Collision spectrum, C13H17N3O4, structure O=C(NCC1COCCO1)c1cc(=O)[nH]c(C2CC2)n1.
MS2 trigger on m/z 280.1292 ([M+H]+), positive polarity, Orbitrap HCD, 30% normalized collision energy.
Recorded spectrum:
```text
peak(45.0335, 16) C2H5O+
peak(57.0334, 100) C3H5O+
peak(59.0491, 3) C3H7O+
peak(68.0494, 11) C4H6N+
peak(99.0439, 15) C5H7O2+
peak(101.0595, 36) C5H9O2+
peak(135.0551, 7) C7H7N2O+
peak(153.0656, 2)
peak(176.0818, 6) C9H10N3O+
peak(180.0766, 31) C8H10N3O2+
peak(181.0607, 19)
peak(192.0765, 41) C9H10N3O2+
peak(206.0924, 4) C10H12N3O2+
peak(218.0923, 17) C11H12N3O2+
peak(280.1290, 44) C13H18N3O4+
```
